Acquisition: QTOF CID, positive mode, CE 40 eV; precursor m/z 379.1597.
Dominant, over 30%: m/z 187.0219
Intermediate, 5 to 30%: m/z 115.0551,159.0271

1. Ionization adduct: [M+H]+
2. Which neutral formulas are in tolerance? C10H25ClF2N8OS (-1.2 ppm), C19H27N2O2PS (-1.8 ppm), C21H22N4OS (+2.6 ppm), C11H20F2N10OS (+3.7 ppm), C15H22ClF3N6 (-5.9 ppm); 106 CHNOPSFCl formulas within 10 ppm
3. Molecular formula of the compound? C21H22N4OS
4. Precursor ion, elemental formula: C21H23N4OS+
5. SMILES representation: CN(c1cccnn1)C1CCN(C(=O)c2sccc2-c2ccccc2)CC1
